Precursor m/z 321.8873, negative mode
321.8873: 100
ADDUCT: [M-H]-
FORMULA: C12H7Br2N
NP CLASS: Alkaloids > Tryptophan alkaloids > Carboline alkaloids
GROUPS: benzene ring; indole; aryl bromide
NAME: 2,7-dibromo-9H-carbazole
SMILES: Brc1ccc2c(c1)[nH]c1cc(Br)ccc12
INSTRUMENT: Orbitrap ID-X
COLLISION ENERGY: 20% (normalized)
